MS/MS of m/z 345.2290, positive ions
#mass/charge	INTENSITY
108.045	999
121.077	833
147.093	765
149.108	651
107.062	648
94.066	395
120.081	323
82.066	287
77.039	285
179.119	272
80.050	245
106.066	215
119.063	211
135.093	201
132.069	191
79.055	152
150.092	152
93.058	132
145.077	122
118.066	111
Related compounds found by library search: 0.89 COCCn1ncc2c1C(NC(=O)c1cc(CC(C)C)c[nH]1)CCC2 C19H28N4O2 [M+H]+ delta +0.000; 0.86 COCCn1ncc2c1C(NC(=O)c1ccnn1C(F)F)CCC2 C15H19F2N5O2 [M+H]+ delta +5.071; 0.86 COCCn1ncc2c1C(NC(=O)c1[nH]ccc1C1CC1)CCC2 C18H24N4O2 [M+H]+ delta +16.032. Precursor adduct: [M+H]+. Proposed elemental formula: C19H28N4O2. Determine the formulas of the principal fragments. 147.093 C9H11N2+, 121.077 C7H9N2+, 108.045 C6H6NO+. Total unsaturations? 8. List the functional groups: amide; methoxy; pyrazole. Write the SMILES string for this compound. n1cc2c(n1CCOC)C(NC(=O)c1ccn(C(C)C)c1C)CCC2. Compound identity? N-[1-(2-methoxyethyl)-4,5,6,7-tetrahydro-1H-indazol-7-yl]-2-methyl-1-(propan-2-yl)-1H-pyrrole-3-carboxamide. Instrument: Bruker timsTOF Pro 2. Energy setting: 60 eV. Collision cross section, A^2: 189.9.
